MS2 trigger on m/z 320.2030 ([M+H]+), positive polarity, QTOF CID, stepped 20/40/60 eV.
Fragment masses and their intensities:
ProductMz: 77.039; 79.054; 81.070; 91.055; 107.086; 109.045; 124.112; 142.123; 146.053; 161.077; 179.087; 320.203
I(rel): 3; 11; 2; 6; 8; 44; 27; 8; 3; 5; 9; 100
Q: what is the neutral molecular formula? C19H26FNO2. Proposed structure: CC(CC(=O)N1CC2CCC1C(CO)C2)Cc1cccc(F)c1. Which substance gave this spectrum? 4-(3-fluorophenyl)-1-[6-(hydroxymethyl)-2-azabicyclo[2.2.2]octan-2-yl]-3-methylbutan-1-one.
